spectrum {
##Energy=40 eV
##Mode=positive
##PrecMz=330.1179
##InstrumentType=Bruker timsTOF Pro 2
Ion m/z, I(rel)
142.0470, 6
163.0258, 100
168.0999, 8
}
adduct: [M+H]+
candidate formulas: C13H14F3N5O2 (+2.0 ppm), C17H22Cl2FN (-2.2 ppm), C10H21ClFN5O2S (+5.4 ppm), C12H24FNO4S2 (-7.5 ppm); 54 CHNOPSFCl formulas within 10 ppm
formula: C13H14F3N5O2
precursor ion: C13H15F3N5O2+
fragments: 168.0999 C7H13F3N+; 163.0258 C6H3N4O2+
groups: amide, piperidine, pyrazole, pyrimidine, trifluoromethyl
smiles: CC1CCC(C(F)(F)F)CN1C(=O)c1n[nH]c2c(=O)[nH]cnc12
